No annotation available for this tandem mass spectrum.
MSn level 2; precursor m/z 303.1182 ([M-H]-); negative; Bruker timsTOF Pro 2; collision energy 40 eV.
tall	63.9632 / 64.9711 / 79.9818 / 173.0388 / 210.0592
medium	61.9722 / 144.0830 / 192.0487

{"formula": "C16H20N2O2S", "smiles": "c1ccc2c(c1)C(NS(=O)(=O)C1CCC(C#N)C1)CCC2"}
